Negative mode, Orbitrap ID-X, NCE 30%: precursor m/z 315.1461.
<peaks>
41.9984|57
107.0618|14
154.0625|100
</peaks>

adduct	[M-H]-
formula	C16H20N4O3
precursor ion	C16H19N4O3-
smiles	CCc1ccc(NC(=O)NCc2cn(C)c(=O)[nH]c2=O)cc1C
